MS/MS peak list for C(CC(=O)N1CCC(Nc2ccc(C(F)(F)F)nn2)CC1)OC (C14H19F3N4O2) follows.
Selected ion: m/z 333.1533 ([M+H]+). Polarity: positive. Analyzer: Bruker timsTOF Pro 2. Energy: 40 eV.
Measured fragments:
84.0818 / 100 [C5H10N+]
230.0906 / 39 [C10H11F3N3+]
164.0436 / 32 [C5H5F3N3+]
200.0436 / 25 [C8H5F3N3+]
247.1171 / 23 [C10H14F3N4+]
202.0594 / 18 [C8H7F3N3+]
138.0920 / 16
283.1173 / 13 [C13H14F3N4+]
82.0660 / 11 [C5H8N+]
176.0438 / 9 [C6H5F3N3+]
273.0966 / 7 [C11H12F3N4O+]
190.0225 / 4
301.1277 / 4 [C13H16F3N4O+]
188.0436 / 4 [C7H5F3N3+]
67.0551 / 3 [C5H7+]
216.0747 / 3 [C9H9F3N3+]
